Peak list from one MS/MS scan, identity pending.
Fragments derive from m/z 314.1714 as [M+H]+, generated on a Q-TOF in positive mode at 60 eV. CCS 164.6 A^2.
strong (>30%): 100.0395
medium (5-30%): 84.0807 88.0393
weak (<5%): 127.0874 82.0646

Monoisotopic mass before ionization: 313.1638
Precursor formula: C14H24N3O5+
What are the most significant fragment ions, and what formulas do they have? 127.0874 C6H11N2O+, 100.0395 C4H6NO2+, 88.0393 C3H6NO2+, 84.0807 C5H10N+, 82.0646 C5H8N+
Interpret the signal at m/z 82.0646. C5H8N+
Which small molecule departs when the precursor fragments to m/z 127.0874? C8H13NO4
What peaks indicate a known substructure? 84.0807 = tetrahydropyridinium (piperidine type)
Composition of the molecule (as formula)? C14H23N3O5
Unsaturation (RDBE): 5
Predicted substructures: amide; carbamate; piperidine
Which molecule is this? ethyl N-{1-[3-(2-oxo-1,3-oxazolidin-3-yl)propanoyl]piperidin-3-yl}carbamate
Structure, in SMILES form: CCOC(=O)NC1CCCN(C(=O)CCN2CCOC2=O)C1
